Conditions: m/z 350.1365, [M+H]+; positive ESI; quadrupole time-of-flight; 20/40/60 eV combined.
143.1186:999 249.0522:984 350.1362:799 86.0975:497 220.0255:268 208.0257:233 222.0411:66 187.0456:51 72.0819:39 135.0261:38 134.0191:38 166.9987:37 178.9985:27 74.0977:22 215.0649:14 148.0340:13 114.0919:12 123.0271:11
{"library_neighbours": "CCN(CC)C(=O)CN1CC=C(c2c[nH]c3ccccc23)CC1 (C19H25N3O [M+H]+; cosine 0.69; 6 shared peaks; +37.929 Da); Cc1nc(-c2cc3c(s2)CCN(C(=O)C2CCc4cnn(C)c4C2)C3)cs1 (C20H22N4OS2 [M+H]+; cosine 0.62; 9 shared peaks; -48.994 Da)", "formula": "C17H23N3OS2", "fragments": "249.0522 C12H13N2S2+; 143.1186 C7H15N2O+; 86.0975 C5H12N+", "groups": "amide; tertiary amine; thiophene; thiazole", "smiles": "CCN(CC)C(=O)CN1CCc2sc(-c3csc(C)n3)cc2C1"}
